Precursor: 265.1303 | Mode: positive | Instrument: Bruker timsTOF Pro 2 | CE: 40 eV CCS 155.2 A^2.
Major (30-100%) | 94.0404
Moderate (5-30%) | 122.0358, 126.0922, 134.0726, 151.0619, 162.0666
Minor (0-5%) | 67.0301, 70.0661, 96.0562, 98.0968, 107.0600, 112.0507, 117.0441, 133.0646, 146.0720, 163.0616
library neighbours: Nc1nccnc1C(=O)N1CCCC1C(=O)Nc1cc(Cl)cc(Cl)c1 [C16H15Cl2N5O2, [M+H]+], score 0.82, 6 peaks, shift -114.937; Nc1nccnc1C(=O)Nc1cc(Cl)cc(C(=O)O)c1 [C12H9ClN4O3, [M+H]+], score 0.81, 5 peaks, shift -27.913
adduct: [M+H]+
candidate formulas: C12H16N4O3 (+3.0 ppm), C10H21N2O4P (-3.3 ppm), C7H17ClN8O (+6.2 ppm); 13 CHNOPSFCl formulas within 10 ppm
formula: C12H16N4O3
fragments: 162.0666 C8H8N3O+, 151.0619 C6H7N4O+, 134.0726 C7H8N3+, 126.0922 C7H12NO+, 122.0358 C5H4N3O+, 98.0968 C6H12N+, 96.0562 C4H6N3+, 94.0404 C4H4N3+
smiles: CC(CN(C(=O)c1nccnc1N)C1CC1)C(=O)O
